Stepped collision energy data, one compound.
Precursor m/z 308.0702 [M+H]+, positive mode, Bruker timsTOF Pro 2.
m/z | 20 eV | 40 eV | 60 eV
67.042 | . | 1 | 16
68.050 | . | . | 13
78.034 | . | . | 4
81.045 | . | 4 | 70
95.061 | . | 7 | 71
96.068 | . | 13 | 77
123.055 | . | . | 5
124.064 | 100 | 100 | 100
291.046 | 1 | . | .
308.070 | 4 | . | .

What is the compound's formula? C13H13N3O4S. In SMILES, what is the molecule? Cn1cccc(NS(=O)(=O)c2ccc(C(N)=O)cc2)c1=O. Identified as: 4-[(1-methyl-2-oxo-1,2-dihydropyridin-3-yl)sulfamoyl]benzamide.
